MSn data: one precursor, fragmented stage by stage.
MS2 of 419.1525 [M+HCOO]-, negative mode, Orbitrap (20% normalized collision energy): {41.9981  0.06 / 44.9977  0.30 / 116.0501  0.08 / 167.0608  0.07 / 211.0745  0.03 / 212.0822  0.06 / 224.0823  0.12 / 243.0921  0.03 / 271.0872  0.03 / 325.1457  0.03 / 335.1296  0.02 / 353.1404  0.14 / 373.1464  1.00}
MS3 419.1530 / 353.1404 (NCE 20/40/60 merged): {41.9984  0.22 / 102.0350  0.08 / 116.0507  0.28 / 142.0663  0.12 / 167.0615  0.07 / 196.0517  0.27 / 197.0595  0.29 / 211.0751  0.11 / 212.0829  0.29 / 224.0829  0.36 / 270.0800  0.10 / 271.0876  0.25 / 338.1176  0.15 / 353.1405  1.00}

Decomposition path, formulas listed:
C23H20FN4O3-, minus CH3FO2 gives C22H17N4O-
FORMULA	C22H19FN4O
SMILES	Cn1ccnc1C(NC(=O)C1CC1c1ccc(C#N)cc1)c1ccccc1F
